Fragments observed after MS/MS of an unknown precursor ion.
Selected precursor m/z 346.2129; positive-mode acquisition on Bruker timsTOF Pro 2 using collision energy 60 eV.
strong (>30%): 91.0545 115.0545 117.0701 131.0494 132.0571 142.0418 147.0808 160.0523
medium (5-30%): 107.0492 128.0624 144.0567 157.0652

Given [M+H]+, one obtains M = 346.2129 - 1.0073 = 345.2056 Da.
My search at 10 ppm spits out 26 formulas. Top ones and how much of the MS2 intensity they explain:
C19H27N3O3 +1.1 ppm, 96%
C13H28N7O2P +4.1 ppm, 78%
C12H24FN9O2 +5.6 ppm, 78%
C17H26F3N3O +8.2 ppm, 63%
C15H23N9O +8.9 ppm, 81%
C19H27N3O3 accounts for the largest share of fragment intensity and is selected (+1.1 ppm, RDBE 8).
Subformula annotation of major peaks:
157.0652 C11H9O+, loss of C8H19N3O2
147.0808 C10H11O+, loss of C9H17N3O2
144.0567 C8H6N3+, loss of C11H22O3
132.0571 C7H6N3+, loss of C12H22O3
131.0494 C9H7O+, loss of C10H21N3O2
117.0701 C9H9+, loss of C10H19N3O3
115.0545 C9H7+, loss of C10H21N3O3
107.0492 C7H7O+, loss of C12H21N3O2
91.0545 C7H7+, loss of C12H21N3O3; benzyl/tropylium
Annotated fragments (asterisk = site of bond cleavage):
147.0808 *C1CC1c1ccc(OC)cc1
131.0494 *Oc1ccc(C2CC2*)cc1
117.0701 *c1ccc(C2CC2*)cc1
115.0545 *c1ccc(C2CC2*)cc1
Here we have N-[2-(4-acetylpiperazin-1-yl)ethyl]-2-(4-methoxyphenyl)cyclopropane-1-carboxamide, C19H27N3O3, whose SMILES is COc1ccc(C2CC2C(=O)NCCN2CCN(C(C)=O)CC2)cc1.
